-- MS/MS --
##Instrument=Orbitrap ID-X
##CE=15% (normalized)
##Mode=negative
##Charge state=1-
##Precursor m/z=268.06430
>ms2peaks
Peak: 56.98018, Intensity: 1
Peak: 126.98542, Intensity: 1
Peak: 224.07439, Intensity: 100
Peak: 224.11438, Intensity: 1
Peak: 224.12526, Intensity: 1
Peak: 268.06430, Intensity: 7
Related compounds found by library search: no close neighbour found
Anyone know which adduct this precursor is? [M-H]-
If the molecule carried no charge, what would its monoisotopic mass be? 269.0722
From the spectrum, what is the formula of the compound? C12H15NO4S
Can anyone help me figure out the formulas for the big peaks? 224.07439 C11H14NO2S-
Ring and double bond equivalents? 6
What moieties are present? carboxylic acid; amide; morpholine; thiophene
2D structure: CCC1COCCN1C(=O)c1ccc(C(=O)O)s1
